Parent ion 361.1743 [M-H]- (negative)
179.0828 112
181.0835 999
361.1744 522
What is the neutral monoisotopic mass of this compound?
362.1806
Molecular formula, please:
C20H24F2N2O2
Label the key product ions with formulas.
181.0835 C11H11F2-, 179.0828 C9H11N2O2-
Groups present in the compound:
amide; lactam; benzene ring; aryl fluoride
Inferred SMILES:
O=C1CCC(NC(=O)C2(c3cc(F)cc(F)c3)CCCC2)C2(CCC2)N1
Which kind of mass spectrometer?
Bruker timsTOF Pro 2
Which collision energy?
20 eV
CCS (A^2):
182.8
